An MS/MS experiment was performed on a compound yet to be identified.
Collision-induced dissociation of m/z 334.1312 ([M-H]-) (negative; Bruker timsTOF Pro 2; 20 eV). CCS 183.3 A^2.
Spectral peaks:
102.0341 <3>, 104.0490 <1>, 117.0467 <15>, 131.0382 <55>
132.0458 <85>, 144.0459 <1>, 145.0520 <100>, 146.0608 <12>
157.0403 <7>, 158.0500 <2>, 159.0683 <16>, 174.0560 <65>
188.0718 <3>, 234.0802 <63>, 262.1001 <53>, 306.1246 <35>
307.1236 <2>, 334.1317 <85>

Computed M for [M-H]-: 334.1312 + 1.0073 = 335.1385
48 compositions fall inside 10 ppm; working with C18H17N5O2 (+0.8 ppm; RDBE 13).
Assign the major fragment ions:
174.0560 C10H8NO2-, loss of C8H8N4
159.0683 C8H7N4-, loss of C10H9NO2
146.0608 C9H8NO-, loss of C9H8N4O
145.0520 C7H5N4-, loss of C11H11NO2
132.0458 C8H6NO-, loss of C10H10N4O
These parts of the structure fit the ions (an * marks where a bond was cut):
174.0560 *C(O)COc1cccc2[nH]ccc12
159.0683 *Cn1nnc(-c2ccccc2)n1
146.0608 *COc1cccc2[nH]ccc12
145.0520 *n1nnc(-c2ccccc2)n1
Taken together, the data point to 1-(1H-indol-4-yloxy)-3-(5-phenyl-2H-1,2,3,4-tetrazol-2-yl)propan-2-ol (C18H17N5O2; OC(COc1cccc2[nH]ccc12)Cn1nnc(-c2ccccc2)n1).
